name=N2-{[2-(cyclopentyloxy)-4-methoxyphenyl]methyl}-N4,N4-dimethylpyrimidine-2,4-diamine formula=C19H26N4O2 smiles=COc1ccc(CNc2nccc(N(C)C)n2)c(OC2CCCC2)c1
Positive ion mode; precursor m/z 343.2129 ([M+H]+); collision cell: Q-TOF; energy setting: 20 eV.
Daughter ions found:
STRONG [>30%]: 151.098 [C7H11N4+],343.214 [C19H27N4O2+] | MEDIUM [5-30%]: 137.060 [C8H9O2+],205.123 [C13H17O2+]
